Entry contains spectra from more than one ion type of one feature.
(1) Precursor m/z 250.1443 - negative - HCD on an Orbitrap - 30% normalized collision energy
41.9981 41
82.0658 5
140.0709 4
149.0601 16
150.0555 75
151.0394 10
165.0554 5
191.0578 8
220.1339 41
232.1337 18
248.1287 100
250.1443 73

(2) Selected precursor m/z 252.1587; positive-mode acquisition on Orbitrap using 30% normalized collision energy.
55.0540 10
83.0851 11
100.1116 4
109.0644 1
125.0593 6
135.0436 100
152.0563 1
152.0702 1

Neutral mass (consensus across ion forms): 251.1516 from 250.1443 as [M-H]-; 251.1514 from 252.1587 as [M+H]+
Formula	C14H21NO3
Fragments	from the [M-H]- precursor, 232.1337 C14H18NO2-, 220.1339 C13H18NO2-, 150.0555 C8H8NO2-, 149.0601 C9H9O2-, 41.9981 CNO-
Smiles	O(C)c1cccc(C(=O)NC(CO)CC(C)C)c1
Name	N-(1-hydroxy-4-methylpentan-2-yl)-3-methoxybenzamide
